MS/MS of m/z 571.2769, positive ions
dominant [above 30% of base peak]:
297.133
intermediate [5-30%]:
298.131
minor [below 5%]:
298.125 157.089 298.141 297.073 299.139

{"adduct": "[2M+Na]+", "formula": "C14H18N4O2", "groups": "amide, tertiary amine, piperazine, furan, imidazole", "smiles": "CN1CCN(C(=O)c2ccco2)CC1c1nccn1C", "instrument": "Bruker timsTOF Pro 2", "collision_energy": "20/40/60 eV combined"}
